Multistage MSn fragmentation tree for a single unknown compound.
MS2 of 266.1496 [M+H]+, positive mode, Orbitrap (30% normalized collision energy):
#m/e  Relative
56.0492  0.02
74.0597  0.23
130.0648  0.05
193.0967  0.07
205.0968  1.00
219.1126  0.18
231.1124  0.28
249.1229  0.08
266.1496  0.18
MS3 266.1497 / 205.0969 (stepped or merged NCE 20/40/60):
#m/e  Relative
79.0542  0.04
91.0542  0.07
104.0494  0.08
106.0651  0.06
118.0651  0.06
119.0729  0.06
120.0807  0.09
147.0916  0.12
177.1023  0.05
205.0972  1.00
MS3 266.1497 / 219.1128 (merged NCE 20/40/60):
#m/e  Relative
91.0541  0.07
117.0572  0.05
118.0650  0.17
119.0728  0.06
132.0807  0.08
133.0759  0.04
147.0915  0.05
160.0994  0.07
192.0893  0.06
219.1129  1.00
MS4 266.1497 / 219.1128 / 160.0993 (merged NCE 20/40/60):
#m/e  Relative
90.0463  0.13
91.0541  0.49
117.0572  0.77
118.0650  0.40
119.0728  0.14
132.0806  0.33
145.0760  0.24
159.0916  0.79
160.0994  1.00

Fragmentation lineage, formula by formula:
C13H20N3O3+, minus C2H7NO gives C11H13N2O2+
C13H20N3O3+, minus CH5NO gives C12H15N2O2+, minus C2H3O2 gives C10H12N2+
FORMULA: C13H19N3O3
SMILES: NCC(O)CNc1ccc(N2CCOCC2=O)cc1
